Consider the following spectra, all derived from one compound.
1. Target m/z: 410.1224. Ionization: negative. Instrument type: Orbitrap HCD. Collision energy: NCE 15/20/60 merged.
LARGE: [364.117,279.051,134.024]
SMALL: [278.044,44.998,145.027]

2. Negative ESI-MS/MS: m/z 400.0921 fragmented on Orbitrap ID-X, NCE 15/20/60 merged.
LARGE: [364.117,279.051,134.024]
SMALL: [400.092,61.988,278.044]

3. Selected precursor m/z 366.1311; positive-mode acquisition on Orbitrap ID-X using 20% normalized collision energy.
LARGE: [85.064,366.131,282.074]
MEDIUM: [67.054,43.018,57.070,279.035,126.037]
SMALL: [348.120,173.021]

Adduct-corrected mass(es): 365.1242 from 410.1224 as [M+HCOO]-; 365.1227 from 400.0921 as [M+Cl]-; 365.1238 from 366.1311 as [M+H]+.
{"formula": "C19H18F3NO3", "fragments": "from the [M+H]+ precursor, 282.074 C14H11F3NO2+, 85.064 C5H9O+, 67.054 C5H7+, 57.070 C4H9+, 43.018 C2H3O+", "smiles": "O=C(Nc1ccc(OCC2CCCO2)cc1)c1cccc(C(F)(F)F)c1"}
